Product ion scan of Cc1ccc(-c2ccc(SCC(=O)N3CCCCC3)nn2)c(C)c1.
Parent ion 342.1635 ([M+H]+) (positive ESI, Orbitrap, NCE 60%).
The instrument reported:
257.0742	18	C14H13N2OS+
229.0794	100	C13H13N2S+
227.0637	11	C13H11N2S+
214.0558	75	C12H10N2S+
213.0480	10	C12H9N2S+
200.0528	7	C12H10NS+
196.0994	28
195.0915	11
184.0994	14	C12H12N2+
183.0916	69	C12H11N2+
181.0758	5	C12H9N2+
84.0807	11	C5H10N+
